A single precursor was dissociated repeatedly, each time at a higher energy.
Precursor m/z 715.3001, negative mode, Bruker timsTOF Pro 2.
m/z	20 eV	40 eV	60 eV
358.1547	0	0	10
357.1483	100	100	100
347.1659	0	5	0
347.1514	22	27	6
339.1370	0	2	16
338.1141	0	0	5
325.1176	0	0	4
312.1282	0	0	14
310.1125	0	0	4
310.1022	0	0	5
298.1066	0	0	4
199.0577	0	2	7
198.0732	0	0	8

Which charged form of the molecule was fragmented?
[2M-H]-
Interpreted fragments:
357.1483 C20H17N6O-; 339.1370 C20H15N6-
State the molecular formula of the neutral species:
C20H18N6O
What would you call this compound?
3-methyl-N-[2-(4-methyl-1H-imidazol-2-yl)phenyl]-4-(1H-1,2,4-triazol-1-yl)benzamide
Write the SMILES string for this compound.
Cc1c[nH]c(-c2ccccc2NC(=O)c2ccc(-n3cncn3)c(C)c2)n1
